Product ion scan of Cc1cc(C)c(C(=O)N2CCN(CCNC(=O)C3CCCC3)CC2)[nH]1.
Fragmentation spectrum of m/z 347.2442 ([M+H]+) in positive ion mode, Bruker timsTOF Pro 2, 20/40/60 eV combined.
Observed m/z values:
Masse 69.070, Int. 0.07 C5H9+
Masse 87.092, Int. 0.02 C4H11N2+
Masse 94.065, Int. 0.06 C6H8N+
Masse 113.108, Int. 0.04 C6H13N2+
Masse 122.061, Int. 0.37 C7H8NO+
Masse 140.108, Int. 1.00 C8H14NO+
Masse 226.192, Int. 0.89 C12H24N3O+
Masse 347.245, Int. 0.22 C19H31N4O2+
CCS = 195.3
